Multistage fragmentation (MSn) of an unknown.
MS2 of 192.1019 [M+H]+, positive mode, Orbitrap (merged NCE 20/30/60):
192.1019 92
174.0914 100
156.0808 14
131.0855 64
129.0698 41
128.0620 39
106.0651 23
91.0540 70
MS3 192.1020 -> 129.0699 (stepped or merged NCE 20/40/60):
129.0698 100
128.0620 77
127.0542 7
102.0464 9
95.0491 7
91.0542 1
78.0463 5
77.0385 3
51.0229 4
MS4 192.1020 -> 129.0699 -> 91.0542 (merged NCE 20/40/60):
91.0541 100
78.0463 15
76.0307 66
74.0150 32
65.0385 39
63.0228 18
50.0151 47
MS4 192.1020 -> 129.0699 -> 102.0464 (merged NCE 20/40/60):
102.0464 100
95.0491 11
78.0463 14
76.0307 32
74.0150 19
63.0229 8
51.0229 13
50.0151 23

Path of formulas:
C11H14NO2+ -(CH5NO2)-> C10H9+ -(C3H2)-> C7H7+
C11H14NO2+ -(CH5NO2)-> C10H9+ -(C2H3)-> C8H6+
Formula	C11H13NO2
Name	2-phenylpyrrolidine-3-carboxylic acid
Smiles	O=C(O)C1CCNC1c1ccccc1
